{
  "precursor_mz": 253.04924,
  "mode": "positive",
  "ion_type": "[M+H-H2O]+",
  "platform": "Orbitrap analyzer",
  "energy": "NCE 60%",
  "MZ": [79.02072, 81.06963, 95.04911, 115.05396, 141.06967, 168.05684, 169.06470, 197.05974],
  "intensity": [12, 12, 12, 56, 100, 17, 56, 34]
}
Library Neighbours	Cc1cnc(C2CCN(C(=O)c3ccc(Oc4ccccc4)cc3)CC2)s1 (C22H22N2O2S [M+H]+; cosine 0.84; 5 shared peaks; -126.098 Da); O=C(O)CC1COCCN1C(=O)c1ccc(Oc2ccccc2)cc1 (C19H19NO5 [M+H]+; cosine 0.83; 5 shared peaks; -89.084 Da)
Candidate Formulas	C15H10O5 (-1.1 ppm), C7H12ClFN4O4 (-2.2 ppm), C8H7FN6O4 (+4.6 ppm); 21 CHNOPSFCl formulas within 5 ppm
Formula	C15H10O5
Fragments	197.05974 C13H9O2+
Class	Benzoxepines
Groups	phenol; benzene ring
Name	Alternaphenol B
Smiles	c1ccc(O)c2c(=O)c3c(O)cc(C)cc3oc(=O)c12
